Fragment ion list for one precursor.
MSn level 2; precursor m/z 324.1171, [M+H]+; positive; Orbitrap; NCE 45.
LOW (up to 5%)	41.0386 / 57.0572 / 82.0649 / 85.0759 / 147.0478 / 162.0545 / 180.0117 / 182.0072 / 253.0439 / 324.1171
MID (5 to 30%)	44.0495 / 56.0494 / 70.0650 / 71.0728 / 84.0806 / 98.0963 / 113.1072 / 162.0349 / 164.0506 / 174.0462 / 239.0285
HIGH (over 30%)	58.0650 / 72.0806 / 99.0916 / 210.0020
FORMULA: C15H18FN3O2S
SMILES: CC1CNCCCN1S(=O)(=O)c1cccc2cncc(F)c12
NAME: Ripasudil
